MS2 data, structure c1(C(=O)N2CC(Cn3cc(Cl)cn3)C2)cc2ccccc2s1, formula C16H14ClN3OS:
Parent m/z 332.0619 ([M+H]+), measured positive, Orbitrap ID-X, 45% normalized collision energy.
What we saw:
161.0055 100
173.0477 27
230.0637 6
115.0056 5
155.0370 4
143.0370 2
103.0056 2
